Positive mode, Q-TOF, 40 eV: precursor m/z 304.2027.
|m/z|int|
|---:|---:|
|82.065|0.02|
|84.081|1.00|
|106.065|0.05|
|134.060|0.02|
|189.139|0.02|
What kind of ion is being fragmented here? [M+H]+
Formulas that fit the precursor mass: C17H25N3O2 (+2.5 ppm), C12H26ClN7 (+5.3 ppm), C12H25F4N3O (+6.8 ppm), C10H22FN9O (+7.5 ppm), C12H23F2N7 (-9.5 ppm); 10 CHNOPSFCl formulas within 10 ppm
Write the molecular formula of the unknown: C17H25N3O2
Note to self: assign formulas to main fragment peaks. 106.065 C7H8N+; 84.081 C5H10N+
Detected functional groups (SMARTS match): amide, secondary amine, benzene ring, piperidine
Which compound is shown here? (2S)-N-{3-[(N-ethylacetamido)methyl]phenyl}piperidine-2-carboxamide
In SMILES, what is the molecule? CCN(Cc1cccc(NC(=O)C2CCCCN2)c1)C(C)=O
